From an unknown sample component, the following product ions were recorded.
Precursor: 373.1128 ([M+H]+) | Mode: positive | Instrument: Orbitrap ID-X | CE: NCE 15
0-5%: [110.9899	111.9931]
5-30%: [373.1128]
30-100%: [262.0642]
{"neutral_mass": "372.1056", "precursor_ion": "C18H18FN4O2S+", "fragments": "262.0642 C12H12N3O2S+", "formula": "C18H17FN4O2S", "rdbe": "12", "smiles": "O=C(Nc1ccc(F)cc1)N1CCC(c2nnc(-c3ccco3)s2)CC1"}
